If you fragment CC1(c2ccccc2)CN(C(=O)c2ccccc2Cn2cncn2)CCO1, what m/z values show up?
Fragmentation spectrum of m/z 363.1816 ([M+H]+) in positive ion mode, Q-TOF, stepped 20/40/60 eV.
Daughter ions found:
77.0395;0.04 [C6H5+] 91.0549;0.31 [C7H7+] 104.0502;0.07 [C7H6N+] 105.0704;0.04 [C8H9+] 116.0502;0.03 [C8H6N+] 119.0497;0.19 [C8H7O+] 132.0452;0.25 [C8H6NO+] 159.0561;0.19 160.0765;0.31 [C10H10NO+] 186.0670;0.85 [C10H8N3O+] 294.1496;1.00 [C19H20NO2+] 363.1823;0.37 [C21H23N4O2+]
